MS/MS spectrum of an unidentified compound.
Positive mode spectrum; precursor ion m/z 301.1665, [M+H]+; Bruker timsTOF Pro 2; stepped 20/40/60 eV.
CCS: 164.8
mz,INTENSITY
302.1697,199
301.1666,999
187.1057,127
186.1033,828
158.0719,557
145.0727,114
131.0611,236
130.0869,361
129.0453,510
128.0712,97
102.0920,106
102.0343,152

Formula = C16H20N4O2
Smiles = COC(=O)CN1CCCN(c2cnc3ccccc3n2)CC1
